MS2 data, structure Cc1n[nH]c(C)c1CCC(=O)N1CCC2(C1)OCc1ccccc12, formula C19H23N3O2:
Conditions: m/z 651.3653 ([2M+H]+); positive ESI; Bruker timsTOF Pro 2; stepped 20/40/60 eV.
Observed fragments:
# tall (above 30% of base peak)
326.1869 [C19H24N3O2+]
# medium (5-30%)
158.0976 [C11H12N+], 176.1075 [C11H14NO+]
# short (below 5%)
109.0773 [C6H9N2+], 131.0864 [C10H11+]
CCS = 255.2
